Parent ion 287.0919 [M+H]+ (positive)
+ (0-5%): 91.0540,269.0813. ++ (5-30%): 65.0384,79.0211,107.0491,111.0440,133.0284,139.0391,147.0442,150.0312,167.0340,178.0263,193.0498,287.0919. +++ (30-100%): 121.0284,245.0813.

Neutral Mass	286.0841
Candidate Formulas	C12H10F4N4 (+1.6 ppm), C16H14O5 (+1.7 ppm), C9H12ClFN8 (-3.9 ppm), C11H15ClN4O3 (+4.7 ppm); 19 CHNOPSFCl formulas within 5 ppm
Formula	C16H14O5
Fragments	245.0813 C14H13O4+; 193.0498 C10H9O4+; 121.0284 C7H5O2+; 111.0440 C6H7O2+; 65.0384 C5H5+
Diagnostic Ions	147.0442 = coumaroyl acylium; 91.0540 = benzyl/tropylium
Rdbe	10
Class	Phenylpropanoids and polyketides > Linear 1,3-diarylpropanoids > Chalcones and dihydrochalcones
Np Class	Shikimates and Phenylpropanoids / Flavonoids
Name	Licochalcone B
Smiles	COc1c(C=CC(=O)c2ccc(O)cc2)ccc(O)c1O
Instrument	Orbitrap ID-X
Collision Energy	merged NCE 20/60
